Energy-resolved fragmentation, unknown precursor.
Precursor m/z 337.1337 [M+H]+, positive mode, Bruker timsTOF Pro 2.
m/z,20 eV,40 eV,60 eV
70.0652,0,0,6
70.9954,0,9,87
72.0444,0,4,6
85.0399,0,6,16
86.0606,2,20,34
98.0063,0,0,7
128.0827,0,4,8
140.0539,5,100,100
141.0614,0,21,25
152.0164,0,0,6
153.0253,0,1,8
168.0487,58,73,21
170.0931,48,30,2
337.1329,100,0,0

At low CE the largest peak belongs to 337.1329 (C15H21N4O3S+); by high CE, 140.0539 (C7H10NS+) is largest.
Question: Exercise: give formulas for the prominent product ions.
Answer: 170.0931 C7H12N3O2+, 168.0487 C8H10NOS+, 141.0614 C7H11NS+, 140.0539 C7H10NS+, 86.0606 C4H8NO+, 85.0399 C3H5N2O+
Question: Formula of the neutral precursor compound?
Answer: C15H20N4O3S
Question: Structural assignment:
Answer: Cc1nnc(C2CN(C(=O)Cc3csc(C(C)C)n3)CCO2)o1
